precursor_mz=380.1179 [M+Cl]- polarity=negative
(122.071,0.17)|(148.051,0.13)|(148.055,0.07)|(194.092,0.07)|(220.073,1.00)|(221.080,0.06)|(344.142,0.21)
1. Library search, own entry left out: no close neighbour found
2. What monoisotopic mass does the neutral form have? 345.1489
3. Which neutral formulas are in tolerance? C14H19N9S (+0.2 ppm), C18H20FN3O3 (-1.1 ppm), C21H19N3O2 (+2.2 ppm), C15H21F2N3O4 (-4.4 ppm); 59 CHNOPSFCl formulas within 10 ppm
4. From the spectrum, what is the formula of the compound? C18H20FN3O3
5. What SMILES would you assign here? CCOC(=O)c1[nH]nc(NC(=O)C(C)c2cccc(F)c2)c1C1CC1
6. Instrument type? Bruker timsTOF Pro 2
7. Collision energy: 40 eV
8. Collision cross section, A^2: 270.9
